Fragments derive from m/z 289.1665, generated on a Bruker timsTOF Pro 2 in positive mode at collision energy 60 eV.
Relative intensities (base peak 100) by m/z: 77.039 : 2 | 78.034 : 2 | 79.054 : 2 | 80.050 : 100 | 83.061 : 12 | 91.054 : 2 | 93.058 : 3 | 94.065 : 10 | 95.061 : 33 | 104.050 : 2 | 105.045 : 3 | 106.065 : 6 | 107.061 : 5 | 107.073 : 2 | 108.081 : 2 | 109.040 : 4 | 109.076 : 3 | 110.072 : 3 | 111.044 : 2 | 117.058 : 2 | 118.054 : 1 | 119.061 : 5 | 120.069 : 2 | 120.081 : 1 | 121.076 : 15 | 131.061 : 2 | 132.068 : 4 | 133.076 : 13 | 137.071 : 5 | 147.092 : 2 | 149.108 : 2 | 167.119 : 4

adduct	[M+H]+
formula	C15H20N4O2
smiles	Cn1nccc1C1OCCCC1C(=O)NCc1ccc[nH]1
